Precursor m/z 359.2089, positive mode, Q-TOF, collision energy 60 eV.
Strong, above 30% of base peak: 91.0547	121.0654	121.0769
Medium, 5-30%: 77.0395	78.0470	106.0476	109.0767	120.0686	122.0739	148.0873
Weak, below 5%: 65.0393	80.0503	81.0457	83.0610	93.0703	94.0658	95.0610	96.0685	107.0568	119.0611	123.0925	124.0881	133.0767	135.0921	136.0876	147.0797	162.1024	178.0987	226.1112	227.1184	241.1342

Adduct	[M+H]+
Neutral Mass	358.2005
Formula	C19H26N4O3
Fragments	122.0739 C6H8N3+; 121.0769 C7H9N2+; 121.0654 C8H9O+; 120.0686 C7H8N2+; 109.0767 C6H9N2+; 91.0547 C7H7+; 78.0470 C6H6+; 77.0395 C6H5+
Rdbe	9
Name	2-methoxy-N-[(3S,4R)-1-[(3-methoxyphenyl)methyl]-4-(1-methyl-1H-imidazol-2-yl)pyrrolidin-3-yl]acetamide
Smiles	COCC(=O)NC1CN(Cc2cccc(OC)c2)CC1c1nccn1C
